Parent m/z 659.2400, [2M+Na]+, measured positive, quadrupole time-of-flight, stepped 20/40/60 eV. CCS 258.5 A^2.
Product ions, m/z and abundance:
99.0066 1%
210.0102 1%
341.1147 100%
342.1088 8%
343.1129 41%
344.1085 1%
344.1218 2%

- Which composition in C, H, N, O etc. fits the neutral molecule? C16H19ClN4O
- Which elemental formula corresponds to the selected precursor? C32H38Cl2N8NaO2+
- What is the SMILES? n1cc(NC(=O)N2CCc3ccc(Cl)cc3C2)cn1C(C)C
- Name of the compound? 7-chloro-N-[1-(propan-2-yl)-1H-pyrazol-4-yl]-1,2,3,4-tetrahydroisoquinoline-2-carboxamide
